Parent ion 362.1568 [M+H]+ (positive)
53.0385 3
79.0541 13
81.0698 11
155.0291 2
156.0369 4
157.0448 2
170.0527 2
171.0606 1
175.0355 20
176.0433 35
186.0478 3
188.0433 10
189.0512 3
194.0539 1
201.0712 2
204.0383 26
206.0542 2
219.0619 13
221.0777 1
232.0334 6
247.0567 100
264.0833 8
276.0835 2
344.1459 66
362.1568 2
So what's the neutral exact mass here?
361.1489
Composition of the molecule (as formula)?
C20H21F2NO3
Which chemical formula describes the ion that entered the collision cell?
C20H22F2NO3+
Which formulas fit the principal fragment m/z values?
344.1459 C20H20F2NO2+; 247.0567 C14H9F2O2+; 204.0383 C12H6F2O+; 176.0433 C11H6F2+; 175.0355 C11H5F2+
Losses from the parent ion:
H2O (water) to 344.1459
Q: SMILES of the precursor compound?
COc1ccc(-c2ccc(C(=O)NCCC3(O)CCC3)c(F)c2)c(F)c1
Which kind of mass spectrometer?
Orbitrap ID-X, MSn scans merged into one pseudo-MS2
Collision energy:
stepped or merged NCE 15/20/40/60
